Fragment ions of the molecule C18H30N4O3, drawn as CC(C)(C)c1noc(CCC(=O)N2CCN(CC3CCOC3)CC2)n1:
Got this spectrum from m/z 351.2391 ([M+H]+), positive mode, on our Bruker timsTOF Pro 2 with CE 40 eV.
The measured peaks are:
99.092|303 <C5H11N2+>; 124.077|235 <C7H10NO+>; 126.056|374; 171.150|602 <C9H19N2O+>; 182.118|349 <C10H16NO2+>; 183.114|370 <C9H15N2O2+>; 225.160|735 <C12H21N2O2+>; 253.155|1000
